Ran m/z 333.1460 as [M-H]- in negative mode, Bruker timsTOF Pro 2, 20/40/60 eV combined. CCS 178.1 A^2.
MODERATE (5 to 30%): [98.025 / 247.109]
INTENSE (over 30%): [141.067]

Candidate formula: C17H22N2O5
Write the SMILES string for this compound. CN1CC(C(=O)NCc2ccc(OCCCC(=O)O)cc2)CC1=O
What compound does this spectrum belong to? 4-(4-{[(1-methyl-5-oxopyrrolidin-3-yl)formamido]methyl}phenoxy)butanoic acid
